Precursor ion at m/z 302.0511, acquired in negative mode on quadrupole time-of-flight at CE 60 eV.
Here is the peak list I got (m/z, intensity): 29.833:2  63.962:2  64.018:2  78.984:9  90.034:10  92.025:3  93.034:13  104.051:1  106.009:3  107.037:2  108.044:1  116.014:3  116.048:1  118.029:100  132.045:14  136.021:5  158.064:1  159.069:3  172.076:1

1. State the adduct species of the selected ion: [M-H]-
2. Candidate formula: C12H14FNO5S
3. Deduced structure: CC(C)(C(=O)Nc1cc(C(=O)O)ccc1F)S(C)(=O)=O
